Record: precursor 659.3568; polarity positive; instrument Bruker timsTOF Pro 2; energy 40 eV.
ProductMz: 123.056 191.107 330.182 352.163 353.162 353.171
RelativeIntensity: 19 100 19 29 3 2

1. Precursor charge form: [2M+H]+
2. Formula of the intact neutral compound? C18H23N3O3
3. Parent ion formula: C36H47N6O6+
4. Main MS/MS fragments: 330.182 C18H24N3O3+; 191.107 C12H15O2+; 123.056 C6H7N2O+
5. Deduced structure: c1(CNC(=O)c2cnn(C)c2C)cc(CC=C)c(OC)c(OC)c1
